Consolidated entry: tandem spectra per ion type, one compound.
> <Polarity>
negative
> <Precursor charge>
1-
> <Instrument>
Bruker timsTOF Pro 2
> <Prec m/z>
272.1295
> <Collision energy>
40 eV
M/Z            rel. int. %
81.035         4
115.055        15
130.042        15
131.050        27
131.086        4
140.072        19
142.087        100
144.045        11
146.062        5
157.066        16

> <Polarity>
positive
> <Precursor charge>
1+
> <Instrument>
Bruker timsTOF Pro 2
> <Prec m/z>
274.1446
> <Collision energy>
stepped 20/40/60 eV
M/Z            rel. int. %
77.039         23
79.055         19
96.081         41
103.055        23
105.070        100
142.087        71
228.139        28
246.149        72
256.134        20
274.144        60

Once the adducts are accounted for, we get 273.1368 from 272.1295 as [M-H]-, 273.1373 from 274.1446 as [M+H]+.
Give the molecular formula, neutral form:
C16H19NO3
Peak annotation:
from the [M+H]+ precursor, 246.149 C15H20NO2+, 228.139 C15H18NO+, 142.087 C7H12NO2+, 105.070 C8H9+, 96.081 C6H10N+
In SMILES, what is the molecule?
CC1CC(C(=O)O)CCN1C(=O)C1Cc2ccccc21
